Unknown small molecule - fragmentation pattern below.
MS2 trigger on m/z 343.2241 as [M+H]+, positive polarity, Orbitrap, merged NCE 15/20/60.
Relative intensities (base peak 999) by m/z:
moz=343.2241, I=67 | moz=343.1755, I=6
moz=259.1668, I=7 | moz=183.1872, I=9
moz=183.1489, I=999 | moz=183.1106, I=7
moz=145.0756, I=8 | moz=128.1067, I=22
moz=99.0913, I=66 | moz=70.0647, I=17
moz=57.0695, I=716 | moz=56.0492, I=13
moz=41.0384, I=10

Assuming [M+H]+, what neutral mass results? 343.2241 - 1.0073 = 342.2168 Da.
13 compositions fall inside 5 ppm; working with C18H26N6O (0.0 ppm; RDBE 9).
Fragment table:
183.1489 C10H19N2O+, loss of C8H8N4
99.0913 C5H11N2+, loss of C13H16N4O
57.0695 C4H9+, loss of C14H18N6O; butyl cation
Fragment-to-structure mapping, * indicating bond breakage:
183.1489 *CN1CCN(C(=O)C(C)(C)C)CC1
99.0913 *CN1CCN(*)CC1
57.0695 *C(C)(C)C
Pretty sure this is CC(C)(C)C(=O)N1CCN(Cc2nnnn2-c2ccc(C)cc2)CC1 - formula checks out as C18H26N6O.
